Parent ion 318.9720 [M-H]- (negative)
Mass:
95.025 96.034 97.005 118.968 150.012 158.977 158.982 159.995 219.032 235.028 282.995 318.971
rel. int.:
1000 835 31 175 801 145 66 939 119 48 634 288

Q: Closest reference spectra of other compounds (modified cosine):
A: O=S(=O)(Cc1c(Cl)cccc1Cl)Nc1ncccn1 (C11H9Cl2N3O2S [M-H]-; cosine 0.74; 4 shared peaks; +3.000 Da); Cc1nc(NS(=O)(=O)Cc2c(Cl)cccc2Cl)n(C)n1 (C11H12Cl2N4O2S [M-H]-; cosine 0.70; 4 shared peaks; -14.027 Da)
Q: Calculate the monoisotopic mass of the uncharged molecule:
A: 319.9789
Q: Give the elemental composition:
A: C11H10Cl2N2O3S
Q: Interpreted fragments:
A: 282.995 C11H8ClN2O3S-; 96.034 C4H4N2O-; 95.025 C4H3N2O-
Q: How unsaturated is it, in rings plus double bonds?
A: 7
Q: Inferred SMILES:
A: Cc1noc(CS(=O)(=O)Cc2ccc(Cl)cc2Cl)n1
Q: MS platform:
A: Bruker timsTOF Pro 2
Q: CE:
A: 20/40/60 eV combined
Q: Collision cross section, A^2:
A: 165.2
